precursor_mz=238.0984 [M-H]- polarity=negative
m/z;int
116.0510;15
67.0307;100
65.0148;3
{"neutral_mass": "239.1059", "candidate_formulas": "C14H13N3O (-0.8 ppm), C6H15ClFN7 (-2.0 ppm), C9H13F4N3 (+4.7 ppm), C7H10FN9 (+5.7 ppm), C12H18NO2P (-7.7 ppm); 10 CHNOPSFCl formulas within 10 ppm", "formula": "C14H13N3O", "smiles": "C#Cc1cccc(NC(=O)CCn2cccn2)c1", "instrument": "Bruker timsTOF Pro 2", "collision_energy": "40 eV", "ccs": "157.9"}
